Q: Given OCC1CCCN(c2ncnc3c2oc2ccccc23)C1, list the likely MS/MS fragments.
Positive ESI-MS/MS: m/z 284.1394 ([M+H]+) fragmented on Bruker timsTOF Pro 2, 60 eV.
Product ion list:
198.067 : 100 = C11H8N3O+
170.049 : 67 = C10H6N2O+
171.056 : 53 = C10H7N2O+
132.045 : 29
186.067 : 26 = C10H8N3O+
169.040 : 26 = C10H5N2O+
144.045 : 24
224.083 : 22 = C13H10N3O+
116.050 : 17
185.068 : 16
159.056 : 15
184.064 : 15
